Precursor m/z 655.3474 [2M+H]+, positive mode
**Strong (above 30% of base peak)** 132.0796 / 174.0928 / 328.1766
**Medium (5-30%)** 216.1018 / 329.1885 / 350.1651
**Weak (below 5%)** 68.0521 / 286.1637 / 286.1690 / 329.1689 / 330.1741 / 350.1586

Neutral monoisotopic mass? 327.1695. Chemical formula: C17H21N5O2. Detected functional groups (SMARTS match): amide, benzene ring. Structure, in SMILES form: C(=O)(CC1c2ccccc2CCN1C(C)=O)NCc1cnnn1C. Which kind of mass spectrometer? Bruker timsTOF Pro 2. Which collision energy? 20/40/60 eV combined. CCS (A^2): 235.7.
